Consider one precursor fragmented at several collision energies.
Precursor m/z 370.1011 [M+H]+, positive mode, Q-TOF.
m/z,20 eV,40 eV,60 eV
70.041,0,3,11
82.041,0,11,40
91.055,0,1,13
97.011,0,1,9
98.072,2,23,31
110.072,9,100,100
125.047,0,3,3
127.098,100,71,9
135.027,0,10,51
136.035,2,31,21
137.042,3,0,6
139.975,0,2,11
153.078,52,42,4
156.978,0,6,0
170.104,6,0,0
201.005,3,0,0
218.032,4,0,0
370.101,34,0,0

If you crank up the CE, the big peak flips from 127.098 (C5H11N4+) to 110.072 (C5H8N3+).
Formula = C14H19N5O3S2
Smiles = c1cc2c(s1)S(=O)(=O)C(C)CC2NC(=O)NCc1ncnn1CC
